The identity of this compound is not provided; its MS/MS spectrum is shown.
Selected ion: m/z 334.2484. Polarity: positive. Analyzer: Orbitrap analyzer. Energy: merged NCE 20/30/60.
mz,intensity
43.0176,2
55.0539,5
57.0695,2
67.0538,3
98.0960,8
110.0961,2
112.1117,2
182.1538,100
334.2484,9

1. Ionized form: [M+H]+
2. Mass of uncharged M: 333.2416
3. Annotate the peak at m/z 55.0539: C4H7+
4. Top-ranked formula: C19H31N3O2
5. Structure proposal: CC(C)(C)c1ccc(OCC2CCN(CC3CCOC3)CC2)nn1
